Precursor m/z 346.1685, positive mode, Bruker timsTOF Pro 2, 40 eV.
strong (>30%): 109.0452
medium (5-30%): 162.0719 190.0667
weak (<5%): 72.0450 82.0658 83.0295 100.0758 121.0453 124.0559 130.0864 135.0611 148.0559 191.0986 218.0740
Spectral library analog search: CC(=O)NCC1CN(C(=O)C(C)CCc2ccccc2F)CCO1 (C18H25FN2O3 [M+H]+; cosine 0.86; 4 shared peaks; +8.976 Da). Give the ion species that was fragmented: [M+H]+. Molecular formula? C17H20FN5O2. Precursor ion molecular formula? C17H21FN5O2+. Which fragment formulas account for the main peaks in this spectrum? 109.0452 C7H6F+, 100.0758 C5H10NO+. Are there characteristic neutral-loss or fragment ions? 109.0452 = fluorobenzyl. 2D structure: Fc1ccc(Cn2nnc(C(=O)N3CC(C(=O)NCC)C3)c2C)cc1.
